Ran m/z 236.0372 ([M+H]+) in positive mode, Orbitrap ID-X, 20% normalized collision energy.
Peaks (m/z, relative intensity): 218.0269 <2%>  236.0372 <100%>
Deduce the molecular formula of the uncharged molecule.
C11H9NO3S
SMILES:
COc1ccccc1-c1nc(C(=O)O)cs1
Annotated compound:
2-(2-methoxyphenyl)-1,3-thiazole-4-carboxylic acid
